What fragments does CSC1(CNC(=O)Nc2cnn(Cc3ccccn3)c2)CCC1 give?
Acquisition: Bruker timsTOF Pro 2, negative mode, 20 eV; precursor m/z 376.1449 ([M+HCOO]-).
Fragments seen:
MZ Abund ion
81.0338 2
173.0833 11 C9H9N4-
199.0630 9 C10H7N4O-
282.1360 79 C15H16N5O-
330.1389 100 C16H20N5OS-
376.1419 2
CCS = 198.2
